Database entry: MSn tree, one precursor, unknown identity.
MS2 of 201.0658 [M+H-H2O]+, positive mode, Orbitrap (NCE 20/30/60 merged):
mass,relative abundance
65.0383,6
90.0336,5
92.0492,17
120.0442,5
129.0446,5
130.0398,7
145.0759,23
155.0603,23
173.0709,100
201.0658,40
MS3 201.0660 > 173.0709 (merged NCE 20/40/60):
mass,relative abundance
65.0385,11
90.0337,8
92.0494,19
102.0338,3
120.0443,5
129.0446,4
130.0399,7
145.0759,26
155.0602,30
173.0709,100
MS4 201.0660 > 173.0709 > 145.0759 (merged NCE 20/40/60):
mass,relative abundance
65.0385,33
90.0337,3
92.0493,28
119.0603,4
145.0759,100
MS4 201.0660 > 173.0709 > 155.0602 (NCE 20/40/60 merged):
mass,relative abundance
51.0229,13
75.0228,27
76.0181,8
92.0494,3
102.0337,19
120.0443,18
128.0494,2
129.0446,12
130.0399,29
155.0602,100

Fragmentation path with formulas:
C11H9N2O2+ -(CO)-> C10H9N2O+ -(CO)-> C9H9N2+
C11H9N2O2+ -(CO)-> C10H9N2O+ -(H2O)-> C10H7N2+
- Formula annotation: C11H10N2O3
- In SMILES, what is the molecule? O=C(O)CCc1nc2ccccc2[nH]c1=O
